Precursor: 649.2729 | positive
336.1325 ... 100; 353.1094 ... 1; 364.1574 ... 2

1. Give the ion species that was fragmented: [2M+Na]+
2. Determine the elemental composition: C17H19N3O3
3. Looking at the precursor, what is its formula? C34H38N6NaO6+
4. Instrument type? Bruker timsTOF Pro 2
5. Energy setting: 20 eV
6. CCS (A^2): 244.4
